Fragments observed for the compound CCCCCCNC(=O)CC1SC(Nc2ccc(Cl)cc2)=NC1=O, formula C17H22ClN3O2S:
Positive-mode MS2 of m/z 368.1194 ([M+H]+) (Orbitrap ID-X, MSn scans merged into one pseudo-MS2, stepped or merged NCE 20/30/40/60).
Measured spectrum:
strong (>30%): 43.0542 [C3H7+] 58.9949 [C2H3S+] 86.9898 [C3H3OS+] 93.0572 [C6H7N+] 98.0235 [C4H4NO2+] 128.0260 [C6H7ClN+] 169.9825 [C7H5ClNS+] 182.1173 [C10H16NO2+] 187.0088 [C7H8ClN2S+] 266.9985 [C11H8ClN2O2S+]
medium (5-30%): 239.0038 [C10H8ClN2OS+] 368.1185 [C17H23ClN3O2S+]
